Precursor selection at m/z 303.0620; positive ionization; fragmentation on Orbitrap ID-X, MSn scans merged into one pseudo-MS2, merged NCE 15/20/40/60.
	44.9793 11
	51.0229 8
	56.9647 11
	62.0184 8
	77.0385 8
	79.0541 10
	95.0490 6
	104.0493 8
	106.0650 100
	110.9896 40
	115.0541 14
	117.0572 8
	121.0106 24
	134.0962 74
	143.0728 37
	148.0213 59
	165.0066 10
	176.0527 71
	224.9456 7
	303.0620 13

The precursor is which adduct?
[M+H]+
Molecule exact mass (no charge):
302.0548
Which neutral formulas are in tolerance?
C15H14N2OS2 (-0.1 ppm), C9H11ClF4N4O (-3.4 ppm), C9H17Cl2FN4S (+4.0 ppm); 31 CHNOPSFCl formulas within 5 ppm
Based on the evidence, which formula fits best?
C15H14N2OS2
Q: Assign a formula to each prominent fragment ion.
176.0527 C10H10NS+, 134.0962 C9H12N+, 106.0650 C7H8N+
Structure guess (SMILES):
O=C(NC(=S)N1CCCc2ccccc21)c1cccs1
